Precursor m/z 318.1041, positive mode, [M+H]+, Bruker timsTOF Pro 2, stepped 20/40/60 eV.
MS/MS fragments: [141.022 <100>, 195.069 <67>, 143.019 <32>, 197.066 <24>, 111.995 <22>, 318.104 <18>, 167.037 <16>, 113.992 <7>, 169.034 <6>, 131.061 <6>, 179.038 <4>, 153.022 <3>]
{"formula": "C13H20ClN3O2S", "smiles": "CCS(=O)(=O)N(C)C1CCN(c2ccc(Cl)cn2)CC1"}
